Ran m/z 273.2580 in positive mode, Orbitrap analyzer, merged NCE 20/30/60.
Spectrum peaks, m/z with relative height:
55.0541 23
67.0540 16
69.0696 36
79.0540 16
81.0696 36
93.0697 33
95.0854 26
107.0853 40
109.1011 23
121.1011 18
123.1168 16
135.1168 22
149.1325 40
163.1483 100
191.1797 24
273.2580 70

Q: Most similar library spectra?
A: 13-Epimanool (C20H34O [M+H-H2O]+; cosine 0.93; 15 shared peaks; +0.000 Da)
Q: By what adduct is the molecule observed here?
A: [M+H-2H2O]+
Q: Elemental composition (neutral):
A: C20H36O2
Q: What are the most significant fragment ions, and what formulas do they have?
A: 163.1483 C12H19+; 149.1325 C11H17+; 107.0853 C8H11+; 81.0696 C6H9+; 69.0696 C5H9+
Q: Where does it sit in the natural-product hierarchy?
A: Terpenoids > Diterpenoids
Q: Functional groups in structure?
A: alcohol
Q: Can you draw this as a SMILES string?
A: C=CC(C)(O)CCC1C(C)(O)CCC2C(C)(C)CCCC21C
Q: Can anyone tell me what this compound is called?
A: Sclareol
Q: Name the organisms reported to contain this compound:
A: Salvia sclarea, Cistus creticus, Jungermannia infusca and 23 more
